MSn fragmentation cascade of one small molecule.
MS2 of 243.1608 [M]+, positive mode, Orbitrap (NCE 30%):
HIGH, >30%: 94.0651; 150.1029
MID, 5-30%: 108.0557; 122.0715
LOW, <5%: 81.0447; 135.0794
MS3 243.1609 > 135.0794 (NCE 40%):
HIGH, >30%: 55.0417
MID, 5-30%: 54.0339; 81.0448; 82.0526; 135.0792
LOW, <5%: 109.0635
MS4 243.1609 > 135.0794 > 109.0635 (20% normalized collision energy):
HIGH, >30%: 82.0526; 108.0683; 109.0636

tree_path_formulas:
C14H19N4+ -(C7H10N)-> C7H9N3+ -(C2H2)-> C5H7N3+
{"formula": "C14H19N4+", "smiles": "CCCc1ncc(C[n+]2ccccc2C)c(N)n1", "name": "amprolium"}
